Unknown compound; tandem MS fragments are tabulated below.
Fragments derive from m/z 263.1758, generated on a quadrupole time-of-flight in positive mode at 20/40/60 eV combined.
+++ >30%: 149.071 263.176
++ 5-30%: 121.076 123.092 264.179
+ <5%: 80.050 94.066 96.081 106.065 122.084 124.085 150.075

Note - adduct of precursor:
[M+H]+
Uncharged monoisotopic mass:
262.1681
Precursor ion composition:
C15H23N2O2+
Annotated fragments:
149.071 C8H9N2O+, 123.092 C7H11N2+, 121.076 C7H9N2+
Label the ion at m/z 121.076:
C7H9N2+
m/z 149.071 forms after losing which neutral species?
C7H14O
Formula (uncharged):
C15H22N2O2
Anyone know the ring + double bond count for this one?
6
Functional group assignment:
amide; pyridine
Give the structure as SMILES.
C(C)C1OCCCC1C(=O)Nc1ccc(C)nc1C
